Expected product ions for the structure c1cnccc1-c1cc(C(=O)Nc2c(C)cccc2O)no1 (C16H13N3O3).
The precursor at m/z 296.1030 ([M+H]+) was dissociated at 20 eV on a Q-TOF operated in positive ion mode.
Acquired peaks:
{106.0295/3 119.0611/3 137.0716/3 147.0558/100 160.0399/14 189.0670/14 250.0980/3 253.0952/4 254.0942/3 268.1087/14 296.1039/56}
Ion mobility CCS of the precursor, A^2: 181.9
